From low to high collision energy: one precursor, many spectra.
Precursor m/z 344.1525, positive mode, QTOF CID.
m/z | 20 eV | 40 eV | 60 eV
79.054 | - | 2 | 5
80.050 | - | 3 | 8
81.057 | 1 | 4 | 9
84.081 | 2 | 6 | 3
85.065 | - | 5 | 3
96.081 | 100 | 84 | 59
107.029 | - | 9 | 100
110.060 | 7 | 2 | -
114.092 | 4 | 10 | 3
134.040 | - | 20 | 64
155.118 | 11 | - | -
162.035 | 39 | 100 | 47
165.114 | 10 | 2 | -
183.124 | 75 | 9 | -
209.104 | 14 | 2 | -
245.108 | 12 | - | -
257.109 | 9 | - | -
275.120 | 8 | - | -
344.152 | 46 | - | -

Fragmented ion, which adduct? [M+H]+
Molecular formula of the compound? C17H18FN5O2
Tentative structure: O=C(c1cc2cc(F)ccc2[nH]1)N1CCCC(O)(Cn2ccnn2)C1
